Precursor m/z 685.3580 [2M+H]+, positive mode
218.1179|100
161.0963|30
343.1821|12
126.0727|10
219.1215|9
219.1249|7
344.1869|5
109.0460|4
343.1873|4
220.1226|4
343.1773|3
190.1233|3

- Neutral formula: C20H23FN2O2
- Composition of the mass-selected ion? C40H47F2N4O4+
- Total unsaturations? 10
- Name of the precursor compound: 2-[(4-tert-butylphenyl)formamido]-N-[(4-fluorophenyl)methyl]acetamide
- Canonical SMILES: CC(C)(C)c1ccc(C(=O)NCC(=O)NCc2ccc(F)cc2)cc1
- MS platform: Bruker timsTOF Pro 2
- Collision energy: 40 eV
- CCS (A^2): 265.8
